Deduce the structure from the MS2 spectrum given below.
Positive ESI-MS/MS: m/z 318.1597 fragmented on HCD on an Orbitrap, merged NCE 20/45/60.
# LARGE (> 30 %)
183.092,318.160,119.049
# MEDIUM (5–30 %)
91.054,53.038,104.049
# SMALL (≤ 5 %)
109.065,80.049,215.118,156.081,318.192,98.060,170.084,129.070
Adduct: [M+H]+
Formula: C20H19N3O
Smiles: Cc1ccccc1C(=O)NCCc1cnc(-c2ccccc2)nc1
